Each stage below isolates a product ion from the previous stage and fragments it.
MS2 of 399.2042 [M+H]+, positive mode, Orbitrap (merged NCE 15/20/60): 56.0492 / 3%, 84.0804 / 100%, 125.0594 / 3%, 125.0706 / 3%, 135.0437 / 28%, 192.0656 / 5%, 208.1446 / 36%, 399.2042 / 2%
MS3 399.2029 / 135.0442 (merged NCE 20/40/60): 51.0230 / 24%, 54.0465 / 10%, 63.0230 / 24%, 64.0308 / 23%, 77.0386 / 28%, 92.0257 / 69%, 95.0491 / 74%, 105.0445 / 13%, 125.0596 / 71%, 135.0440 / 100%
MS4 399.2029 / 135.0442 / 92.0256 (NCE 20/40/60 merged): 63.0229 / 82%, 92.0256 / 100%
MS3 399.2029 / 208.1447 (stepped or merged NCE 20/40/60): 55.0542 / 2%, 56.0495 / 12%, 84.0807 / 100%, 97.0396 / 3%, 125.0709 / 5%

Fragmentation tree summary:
C21H27N4O4+, minus C13H20N4O2 gives C8H7O2+, minus C2H3O gives C6H4O+
C21H27N4O4+, minus C10H9NO3 gives C11H18N3O+
formula: C21H26N4O4
smiles: COc1cccc(C(=O)NCC(=O)N2CCCCC2c2nnc(C3CCC3)o2)c1
